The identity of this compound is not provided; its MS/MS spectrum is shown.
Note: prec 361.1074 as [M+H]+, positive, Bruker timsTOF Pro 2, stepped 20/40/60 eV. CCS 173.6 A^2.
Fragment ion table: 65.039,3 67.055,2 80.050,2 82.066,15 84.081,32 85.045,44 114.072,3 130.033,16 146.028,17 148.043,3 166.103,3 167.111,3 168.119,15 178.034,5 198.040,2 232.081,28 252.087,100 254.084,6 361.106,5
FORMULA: C12H22F2N2O4S2
SMILES: CN(C)S(=O)(=O)C1CCCN(S(=O)(=O)CC2CC(F)(F)C2)C1
